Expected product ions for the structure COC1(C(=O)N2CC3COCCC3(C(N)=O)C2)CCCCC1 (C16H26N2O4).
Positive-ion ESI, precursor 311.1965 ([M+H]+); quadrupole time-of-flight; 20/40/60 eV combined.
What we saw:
**intense [> 30 %]** 81.070	109.065	113.096	171.113	279.171
**moderate [5–30 %]** 79.055	126.092	311.197
Collision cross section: 171.0
